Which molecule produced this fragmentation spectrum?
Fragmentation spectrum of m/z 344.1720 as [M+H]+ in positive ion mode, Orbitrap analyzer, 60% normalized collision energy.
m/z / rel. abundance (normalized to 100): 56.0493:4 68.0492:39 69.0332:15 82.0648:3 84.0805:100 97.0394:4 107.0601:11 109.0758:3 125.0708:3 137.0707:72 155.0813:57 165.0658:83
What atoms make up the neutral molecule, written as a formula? C17H21N5O3. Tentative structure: C1CCN(C(=O)Cn2cnc(C)c(C)c2=O)CC1Oc1ncccn1.
